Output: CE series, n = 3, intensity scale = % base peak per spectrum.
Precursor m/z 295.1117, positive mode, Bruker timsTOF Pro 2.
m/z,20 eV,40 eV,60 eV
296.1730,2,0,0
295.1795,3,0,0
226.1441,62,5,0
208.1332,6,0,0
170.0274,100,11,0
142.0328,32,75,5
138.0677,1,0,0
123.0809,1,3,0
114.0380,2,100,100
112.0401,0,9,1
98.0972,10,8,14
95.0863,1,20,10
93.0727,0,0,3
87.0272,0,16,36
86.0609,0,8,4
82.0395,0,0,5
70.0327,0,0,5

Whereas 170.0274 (C7H8NO2S+) is the most intense fragment under gentle conditions, 114.0380 (C5H8NS+) prevails under harsh ones.
Q: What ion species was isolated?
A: [M+H-NH3]+
Q: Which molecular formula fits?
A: C14H21N3O3S
Q: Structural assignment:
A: C1CCCCC1(NC(=O)Cn1c(C)c(C)sc1=O)C(N)=O
